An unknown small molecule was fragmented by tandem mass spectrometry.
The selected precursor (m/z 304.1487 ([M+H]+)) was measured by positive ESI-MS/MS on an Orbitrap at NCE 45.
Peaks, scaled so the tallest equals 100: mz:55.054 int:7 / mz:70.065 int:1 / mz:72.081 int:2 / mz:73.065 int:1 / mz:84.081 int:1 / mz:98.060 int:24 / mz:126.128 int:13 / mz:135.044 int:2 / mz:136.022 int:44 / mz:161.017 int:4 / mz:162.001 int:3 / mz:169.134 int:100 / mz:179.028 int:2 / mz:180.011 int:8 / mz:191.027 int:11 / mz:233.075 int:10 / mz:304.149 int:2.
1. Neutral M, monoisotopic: 303.1405
2. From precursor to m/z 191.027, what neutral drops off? C7H15N
3. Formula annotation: C16H21N3OS
4. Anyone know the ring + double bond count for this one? 8
5. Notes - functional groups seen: amide; tertiary amine; benzene ring; pyrrolidine; thiazole
6. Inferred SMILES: C(=O)(NCCCCN1CCCC1)c1nc2ccccc2s1
